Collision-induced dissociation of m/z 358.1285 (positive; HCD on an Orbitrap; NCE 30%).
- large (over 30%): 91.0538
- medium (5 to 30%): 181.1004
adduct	[M+H]+
formula	C19H19NO6
rdbe	11
class	Organic acids and derivatives > Carboxylic acids and derivatives > Amino acids, peptides, and analogues
name	Z-Asp(OBzl)-OH
smiles	OC(=O)C(CC(=O)OCc1ccccc1)NC(=O)OCc1ccccc1
